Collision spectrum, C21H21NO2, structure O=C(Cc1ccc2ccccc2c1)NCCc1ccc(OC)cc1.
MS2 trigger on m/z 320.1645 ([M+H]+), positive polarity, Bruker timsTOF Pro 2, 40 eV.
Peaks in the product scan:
strong (>30%): 105.070 [C8H9+] 135.081 [C9H11O+] 141.070 [C11H9+]
medium (5-30%): 79.054 [C6H7+] 103.055 [C8H7+] 120.057 [C8H8O+]
weak (<5%): 77.039 [C6H5+]
Collision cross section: 176.9
